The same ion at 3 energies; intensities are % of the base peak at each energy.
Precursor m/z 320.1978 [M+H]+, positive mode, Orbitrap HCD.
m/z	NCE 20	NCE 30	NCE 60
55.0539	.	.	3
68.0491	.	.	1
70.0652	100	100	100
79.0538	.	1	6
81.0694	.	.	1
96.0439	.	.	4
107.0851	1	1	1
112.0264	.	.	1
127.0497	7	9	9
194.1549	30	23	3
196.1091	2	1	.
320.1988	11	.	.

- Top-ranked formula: C17H25N3O3
- Give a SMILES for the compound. COc1nccnc1OC1CCN(C(=O)CCC2CCCC2)C1
